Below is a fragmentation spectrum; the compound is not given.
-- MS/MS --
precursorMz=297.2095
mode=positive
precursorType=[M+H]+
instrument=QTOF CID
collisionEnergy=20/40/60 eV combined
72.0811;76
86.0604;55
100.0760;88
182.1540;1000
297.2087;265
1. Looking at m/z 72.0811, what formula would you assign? C4H10N+
2. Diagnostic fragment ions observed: 100.0760 = methylene-morpholinium
3. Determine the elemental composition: C15H25FN4O
4. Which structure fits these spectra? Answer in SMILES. FCCn1ncnc1CN1CCOC(C2CCCCC2)C1
